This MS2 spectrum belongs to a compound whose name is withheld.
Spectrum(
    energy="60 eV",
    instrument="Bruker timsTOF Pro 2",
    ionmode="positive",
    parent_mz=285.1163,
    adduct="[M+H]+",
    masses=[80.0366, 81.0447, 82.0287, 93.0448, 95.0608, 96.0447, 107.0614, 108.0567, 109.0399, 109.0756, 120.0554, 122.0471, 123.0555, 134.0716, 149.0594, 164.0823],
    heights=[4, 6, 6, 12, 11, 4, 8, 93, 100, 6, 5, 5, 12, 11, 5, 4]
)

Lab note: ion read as [M+H]+, so M = 285.1163 - 1.0073 = 284.1090 Da.
Formula: C12H14F2N4O2, +1.9 ppm, RDBE 7 (one of 28 candidates at 10 ppm).
Identify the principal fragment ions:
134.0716 C7H8N3+, loss of C5H7F2NO2
123.0555 C6H7N2O+, loss of C6H8F2N2O
122.0471 C6H6N2O+, loss of C6H9F2N2O
120.0554 C6H6N3+, loss of C6H9F2NO2
109.0399 C5H5N2O+, loss of C7H10F2N2O
95.0608 C5H7N2+, loss of C7H8F2N2O2
93.0448 C5H5N2+, loss of C7H10F2N2O2
82.0287 C4H4NO+, loss of C8H11F2N3O
81.0447 C4H5N2+, loss of C8H10F2N2O2
Each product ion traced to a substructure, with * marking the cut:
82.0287 *c1nc(C)c(*)o1
81.0447 *c1cnn(C)c1
On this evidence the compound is N-(2,2-difluoropropyl)-4-methyl-2-(1-methyl-1H-pyrazol-4-yl)-1,3-oxazole-5-carboxamide (C12H14F2N4O2), SMILES Cc1nc(-c2cnn(C)c2)oc1C(=O)NCC(C)(F)F.
